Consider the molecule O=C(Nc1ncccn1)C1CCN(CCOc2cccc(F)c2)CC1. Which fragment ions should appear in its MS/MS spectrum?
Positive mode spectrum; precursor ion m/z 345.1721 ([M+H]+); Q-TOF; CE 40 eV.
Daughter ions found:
mass,Int. [%],ion
250.1247,100,C14H17FNO2+
222.1297,31,C13H17FNO+
111.1046,21,C7H13N+
138.0922,18,
96.0809,13,C6H10N+
96.0559,12,C4H6N3+
120.0811,10,C8H10N+
Collision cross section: 183.4
